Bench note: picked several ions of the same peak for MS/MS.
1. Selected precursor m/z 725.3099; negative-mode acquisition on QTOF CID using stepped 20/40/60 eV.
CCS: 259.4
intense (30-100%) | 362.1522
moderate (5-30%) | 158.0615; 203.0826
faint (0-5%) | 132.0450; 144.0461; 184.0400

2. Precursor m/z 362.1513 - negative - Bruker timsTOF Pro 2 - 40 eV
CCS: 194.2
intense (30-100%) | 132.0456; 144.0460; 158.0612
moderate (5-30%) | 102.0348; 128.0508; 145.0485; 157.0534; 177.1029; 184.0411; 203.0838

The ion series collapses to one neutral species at 363.1586 from 725.3099 as [2M-H]-, 363.1586 from 362.1513 as [M-H]-.
formula: C21H21N3O3
fragments: from the [M-H]- precursor, 203.0838 C11H11N2O2-; 184.0411 C11H6NO2-; 158.0612 C10H8NO-; 144.0460 C9H6NO-; 132.0456 C8H6NO-
smiles: CCNC(=O)c1ccc(C)c(NC(=O)Cn2ccc(=O)c3ccccc32)c1
